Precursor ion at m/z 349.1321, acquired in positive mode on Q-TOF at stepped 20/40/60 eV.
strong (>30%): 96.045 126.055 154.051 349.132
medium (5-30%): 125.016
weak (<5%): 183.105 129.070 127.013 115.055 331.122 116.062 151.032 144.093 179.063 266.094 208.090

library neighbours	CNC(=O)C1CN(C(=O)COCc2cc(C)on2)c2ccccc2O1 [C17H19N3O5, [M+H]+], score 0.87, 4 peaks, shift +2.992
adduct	[M+H]+
formula	C18H21ClN2O3
name	1-[2-(3-chlorophenyl)piperidin-1-yl]-2-[(5-methyl-1,2-oxazol-3-yl)methoxy]ethan-1-one
smiles	C(=O)(COCc1cc(C)on1)N1CCCCC1c1cccc(Cl)c1
